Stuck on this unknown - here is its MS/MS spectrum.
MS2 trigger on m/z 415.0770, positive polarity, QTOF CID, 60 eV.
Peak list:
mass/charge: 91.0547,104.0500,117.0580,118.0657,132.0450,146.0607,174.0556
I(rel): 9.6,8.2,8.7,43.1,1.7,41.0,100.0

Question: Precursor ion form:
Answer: [M+H]+
Question: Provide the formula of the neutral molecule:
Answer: C19H19BrN4O2
Question: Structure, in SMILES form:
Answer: O=C1CCc2cc(C(=O)N3CCN(c4ccc(Br)cn4)CC3)ccc2N1
Question: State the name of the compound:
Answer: 6-[4-(5-bromopyridin-2-yl)piperazine-1-carbonyl]-1,2,3,4-tetrahydroquinolin-2-one
